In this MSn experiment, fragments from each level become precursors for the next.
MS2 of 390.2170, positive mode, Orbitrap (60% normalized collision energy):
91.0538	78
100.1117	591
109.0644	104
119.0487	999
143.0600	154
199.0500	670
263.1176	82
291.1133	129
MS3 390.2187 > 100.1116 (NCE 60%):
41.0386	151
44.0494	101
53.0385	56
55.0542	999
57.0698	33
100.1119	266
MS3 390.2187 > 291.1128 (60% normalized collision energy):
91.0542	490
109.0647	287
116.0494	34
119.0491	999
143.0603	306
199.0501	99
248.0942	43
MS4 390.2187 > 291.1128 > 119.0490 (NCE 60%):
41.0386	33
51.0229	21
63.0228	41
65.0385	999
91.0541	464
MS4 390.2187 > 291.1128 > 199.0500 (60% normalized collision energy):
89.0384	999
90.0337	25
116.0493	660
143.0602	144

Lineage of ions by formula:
C24H28N3O2+ -(C18H14N2O2)-> C6H14N+
C24H28N3O2+ -(C6H13N)-> C18H15N2O2+ -(C10H8N2O)-> C8H7O+
C24H28N3O2+ -(C6H13N)-> C18H15N2O2+ -(C7H8)-> C11H7N2O2+
Adduct: [M+H]+
Formula: C24H27N3O2
Smiles: Cc1cccc(C(=O)Nc2c(C(=O)N3CCC(C)CC3)[nH]c3ccc(C)cc23)c1
